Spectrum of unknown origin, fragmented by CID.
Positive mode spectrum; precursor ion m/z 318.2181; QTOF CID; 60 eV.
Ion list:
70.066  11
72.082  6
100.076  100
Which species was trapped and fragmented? [M+H]+
Monoisotopic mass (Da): 317.2103
Elemental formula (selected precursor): C18H28N3O2+
What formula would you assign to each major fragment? 100.076 C5H10NO+, 72.082 C4H10N+, 70.066 C4H8N+
Annotate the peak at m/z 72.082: C4H10N+
For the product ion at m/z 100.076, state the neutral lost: C13H18N2O
Diagnostic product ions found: 100.076 = methylene-morpholinium
What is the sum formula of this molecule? C18H27N3O2
Ring/double-bond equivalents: 7
Present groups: amide; tertiary amine; benzene ring; piperazine; morpholine
Annotation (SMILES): O=C(CN1CCOCC1)N1CCN(CCc2ccccc2)CC1
